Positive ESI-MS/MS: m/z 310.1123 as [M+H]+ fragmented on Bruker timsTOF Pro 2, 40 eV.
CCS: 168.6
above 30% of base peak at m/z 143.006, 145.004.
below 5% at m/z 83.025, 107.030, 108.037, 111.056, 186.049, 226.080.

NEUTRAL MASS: 309.1044
FORMULA: C15H17ClFN3O
SMILES: Cc1noc(C2CCCN(Cc3c(F)cccc3Cl)C2)n1
